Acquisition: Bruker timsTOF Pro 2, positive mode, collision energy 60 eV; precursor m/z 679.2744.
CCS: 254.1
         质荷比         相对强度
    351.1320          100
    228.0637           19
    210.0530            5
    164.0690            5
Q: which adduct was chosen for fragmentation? [2M+Na]+
From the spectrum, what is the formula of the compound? C18H20N2O4
What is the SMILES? O=C(O)C1CC2CCC1N2C(=O)CN1C(=O)CCc2ccccc21
Common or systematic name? 7-[2-(2-oxo-1,2,3,4-tetrahydroquinolin-1-yl)acetyl]-7-azabicyclo[2.2.1]heptane-2-carboxylic acid
